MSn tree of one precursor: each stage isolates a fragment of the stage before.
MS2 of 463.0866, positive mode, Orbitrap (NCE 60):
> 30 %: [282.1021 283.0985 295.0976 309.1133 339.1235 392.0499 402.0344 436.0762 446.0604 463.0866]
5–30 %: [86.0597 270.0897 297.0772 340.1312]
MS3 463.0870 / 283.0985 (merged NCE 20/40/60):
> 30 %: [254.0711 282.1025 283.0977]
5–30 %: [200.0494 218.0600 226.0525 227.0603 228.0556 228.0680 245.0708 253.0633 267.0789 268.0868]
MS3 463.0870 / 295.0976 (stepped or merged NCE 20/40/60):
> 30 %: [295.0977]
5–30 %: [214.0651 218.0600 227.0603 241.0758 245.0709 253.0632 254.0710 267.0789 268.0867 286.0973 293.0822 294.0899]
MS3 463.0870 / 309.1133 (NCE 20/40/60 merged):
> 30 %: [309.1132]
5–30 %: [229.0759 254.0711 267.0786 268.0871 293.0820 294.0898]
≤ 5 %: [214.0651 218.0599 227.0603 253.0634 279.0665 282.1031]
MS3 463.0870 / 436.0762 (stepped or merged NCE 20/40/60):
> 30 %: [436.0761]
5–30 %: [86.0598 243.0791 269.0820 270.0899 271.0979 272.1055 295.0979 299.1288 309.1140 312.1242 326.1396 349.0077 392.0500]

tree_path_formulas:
C22H20BrN6O+, minus C4H9BrN2O gives C18H11N4+
C22H20BrN6O+, minus CHN gives C21H19BrN5O+
Q: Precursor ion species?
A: [M+H]+
Q: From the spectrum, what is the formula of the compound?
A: C22H19BrN6O
Q: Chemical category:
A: Bipyridines and oligopyridines
Q: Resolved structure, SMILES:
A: Nc1ncnc2nc(-c3ccc(N4CCOCC4)nc3)cc(-c3cccc(Br)c3)c12
